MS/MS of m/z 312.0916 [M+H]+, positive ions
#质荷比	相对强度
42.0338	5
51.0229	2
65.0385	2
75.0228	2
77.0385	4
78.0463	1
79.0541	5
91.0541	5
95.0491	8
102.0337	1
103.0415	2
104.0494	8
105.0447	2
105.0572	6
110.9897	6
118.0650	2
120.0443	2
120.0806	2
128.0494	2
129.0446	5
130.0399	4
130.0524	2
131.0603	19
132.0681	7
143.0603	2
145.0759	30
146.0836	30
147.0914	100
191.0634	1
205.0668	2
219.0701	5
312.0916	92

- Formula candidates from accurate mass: C7H15ClFN9S (-0.1 ppm), C16H19Cl2NO (-0.1 ppm), C15H13N5OS (+0.8 ppm), C11H16ClF2N3O3 (-1.6 ppm), C20H10FN3 (-5.0 ppm); 27 CHNOPSFCl formulas within 5 ppm
- Predicted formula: C15H13N5OS
- Hallmark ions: 77.0385 = phenyl
- Please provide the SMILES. CN(C)c1ccc(-c2nnc3sc(-c4ccco4)nn23)cc1
- Instrument: Orbitrap ID-X, MSn scans merged into one pseudo-MS2
- Energy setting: stepped or merged NCE 20/40/45/60
